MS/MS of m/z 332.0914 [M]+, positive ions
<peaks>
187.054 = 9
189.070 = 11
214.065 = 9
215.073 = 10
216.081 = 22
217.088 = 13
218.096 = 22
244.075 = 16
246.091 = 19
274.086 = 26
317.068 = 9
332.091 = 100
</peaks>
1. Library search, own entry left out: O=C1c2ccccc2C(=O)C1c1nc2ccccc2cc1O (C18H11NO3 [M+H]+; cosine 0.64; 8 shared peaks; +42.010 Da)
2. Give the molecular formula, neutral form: C20H14NO4+
3. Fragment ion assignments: 317.068 C19H11NO4+; 274.086 C18H12NO2+; 246.091 C17H12NO+; 244.075 C17H10NO+
4. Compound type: Alkaloids and derivatives > Benzophenanthridine alkaloids > Quaternary benzophenanthridine alkaloids
5. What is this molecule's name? Sanguinarine
6. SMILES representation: C[n+]1cc2c3c(ccc2c2ccc4cc5c(cc4c21)OCO5)OCO3
7. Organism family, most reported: Papaveraceae
8. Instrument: Orbitrap ID-X, MSn scans merged into one pseudo-MS2
9. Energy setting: merged NCE 20/40/60
